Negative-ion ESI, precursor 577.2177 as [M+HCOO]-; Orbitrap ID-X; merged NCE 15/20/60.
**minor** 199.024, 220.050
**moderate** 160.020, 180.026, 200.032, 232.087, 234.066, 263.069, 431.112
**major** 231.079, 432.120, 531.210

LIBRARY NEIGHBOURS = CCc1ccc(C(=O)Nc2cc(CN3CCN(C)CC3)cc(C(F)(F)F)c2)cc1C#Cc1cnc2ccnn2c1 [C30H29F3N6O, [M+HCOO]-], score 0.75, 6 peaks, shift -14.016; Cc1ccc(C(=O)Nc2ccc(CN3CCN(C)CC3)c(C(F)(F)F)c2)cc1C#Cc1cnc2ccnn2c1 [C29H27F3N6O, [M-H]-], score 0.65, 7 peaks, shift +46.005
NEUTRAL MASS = 532.2198
CANDIDATE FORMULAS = C29H27F3N6O (-0.7 ppm), C22H33F5N2O7 (-2.4 ppm), C27H32F3N4O2P (-3.8 ppm), C17H34ClFN8O8 (+4.3 ppm); 198 CHNOPSFCl formulas within 5 ppm
FORMULA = C29H27F3N6O
RDBE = 18
GROUPS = amide; tertiary amine; benzene ring; pyridine; piperazine; pyrazole; trifluoromethyl
SMILES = Cc1ccc(C(=O)Nc2ccc(CN3CCN(C)CC3)c(C(F)(F)F)c2)cc1C#Cc1cnc2[nH]ncc2c1
